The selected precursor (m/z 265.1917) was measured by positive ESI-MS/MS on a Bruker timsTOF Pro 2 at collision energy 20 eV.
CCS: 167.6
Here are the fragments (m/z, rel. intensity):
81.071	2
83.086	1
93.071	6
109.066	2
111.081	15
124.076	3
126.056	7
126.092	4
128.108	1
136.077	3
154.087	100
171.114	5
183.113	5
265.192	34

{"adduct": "[M+H]+", "precursor_ion": "C15H25N2O2+", "formula": "C15H24N2O2", "rdbe": "5", "smiles": "N(C(=O)N1CCC2(CCOC2)C1)C1CC12CCCC2"}
